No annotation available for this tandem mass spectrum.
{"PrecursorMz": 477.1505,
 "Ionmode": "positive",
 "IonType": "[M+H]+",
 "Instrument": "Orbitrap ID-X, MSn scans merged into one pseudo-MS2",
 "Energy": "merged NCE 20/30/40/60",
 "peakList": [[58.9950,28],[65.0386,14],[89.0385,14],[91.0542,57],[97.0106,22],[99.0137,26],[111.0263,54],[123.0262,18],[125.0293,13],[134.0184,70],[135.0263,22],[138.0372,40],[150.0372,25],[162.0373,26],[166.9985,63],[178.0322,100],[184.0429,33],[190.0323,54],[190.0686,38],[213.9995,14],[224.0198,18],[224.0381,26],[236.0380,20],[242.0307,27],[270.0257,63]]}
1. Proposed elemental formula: C23H28N2O5S2
2. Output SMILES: CCOC(=O)C(CCc1ccccc1)NC1CSC(c2cccs2)CN(CC(=O)O)C1=O
3. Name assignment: Temocapril
